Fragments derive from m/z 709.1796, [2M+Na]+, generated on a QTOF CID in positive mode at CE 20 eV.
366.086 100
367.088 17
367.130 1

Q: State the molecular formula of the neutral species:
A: C17H14FN3O4
Q: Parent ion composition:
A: C34H28F2N6NaO8+
Q: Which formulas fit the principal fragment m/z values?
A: 366.086 C17H14FN3NaO4+
